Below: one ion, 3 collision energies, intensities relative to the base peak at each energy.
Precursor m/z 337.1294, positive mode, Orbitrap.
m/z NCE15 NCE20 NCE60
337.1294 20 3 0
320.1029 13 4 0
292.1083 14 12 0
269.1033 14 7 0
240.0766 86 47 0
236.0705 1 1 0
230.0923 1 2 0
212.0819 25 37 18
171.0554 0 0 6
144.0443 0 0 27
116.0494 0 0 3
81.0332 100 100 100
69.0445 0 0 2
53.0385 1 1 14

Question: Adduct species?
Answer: [M+H]+
Question: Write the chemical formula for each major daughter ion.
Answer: 320.1029 C18H14N3O3+; 269.1033 C14H13N4O2+; 240.0766 C13H10N3O2+; 212.0819 C12H10N3O+; 81.0332 C5H5O+; 53.0385 C4H5+
Question: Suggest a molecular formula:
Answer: C18H16N4O3
Question: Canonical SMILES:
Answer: Cc1nnc(-c2cc3ccccc3n2CC(=O)NCc2ccco2)o1
